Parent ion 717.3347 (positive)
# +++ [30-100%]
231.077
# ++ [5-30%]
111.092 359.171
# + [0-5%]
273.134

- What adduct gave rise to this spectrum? [2M+H]+
- Exact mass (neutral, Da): 358.1641
- Elemental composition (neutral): C18H22N4O4
- Give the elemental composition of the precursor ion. C36H45N8O8+
- Which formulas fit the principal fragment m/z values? 359.171 C18H23N4O4+, 231.077 C12H11N2O3+, 111.092 C6H11N2+
- Substructure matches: amide, lactam, benzene ring
- Which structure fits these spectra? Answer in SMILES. CCc1nc(COc2ccc(C(=O)N3CCNC(=O)CC3C)cc2)no1
- Instrument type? Bruker timsTOF Pro 2
- Energy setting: 40 eV
- CCS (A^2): 251.5
